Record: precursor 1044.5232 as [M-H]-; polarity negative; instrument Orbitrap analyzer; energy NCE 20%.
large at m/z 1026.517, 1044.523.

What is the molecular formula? C50H71N13O12. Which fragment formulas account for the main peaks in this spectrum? 1026.517 C50H68N13O11-. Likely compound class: Organic acids and derivatives > Carboxylic acids and derivatives > Amino acids, peptides, and analogues. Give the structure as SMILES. CCC(C)C(NC(=O)C(Cc1ccc(O)cc1)NC(=O)C(NC(=O)C(CCCN=C(N)N)NC(=O)C(N)CC(=O)O)C(C)C)C(=O)NC(Cc1cnc[nH]1)C(=O)N1CCCC1C(=O)NC(Cc1ccccc1)C(=O)O. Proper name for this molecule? Angiotensin ii.
